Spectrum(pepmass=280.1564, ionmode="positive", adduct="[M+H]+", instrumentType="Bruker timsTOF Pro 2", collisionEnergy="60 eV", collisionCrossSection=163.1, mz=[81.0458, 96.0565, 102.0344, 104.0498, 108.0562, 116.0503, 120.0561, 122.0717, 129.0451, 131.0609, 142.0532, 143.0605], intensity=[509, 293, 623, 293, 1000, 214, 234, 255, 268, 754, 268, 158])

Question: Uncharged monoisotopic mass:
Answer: 279.1484
Question: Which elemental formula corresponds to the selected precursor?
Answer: C16H18N5+
Question: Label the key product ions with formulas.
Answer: 131.0609 C8H7N2+; 108.0562 C5H6N3+; 102.0344 C7H4N+
Question: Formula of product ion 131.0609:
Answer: C8H7N2+
Question: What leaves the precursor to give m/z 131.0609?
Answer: C8H11N3
Question: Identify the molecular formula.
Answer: C16H17N5
Question: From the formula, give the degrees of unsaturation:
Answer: 11
Question: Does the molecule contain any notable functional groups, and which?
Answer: aniline nitrogen; nitrile; benzene ring
Question: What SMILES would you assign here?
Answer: C1CCN(c2ccc(C#N)cc2)CCN1c1cccnn1
Question: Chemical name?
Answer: 4-[4-(pyridazin-3-yl)-1,4-diazepan-1-yl]benzonitrile
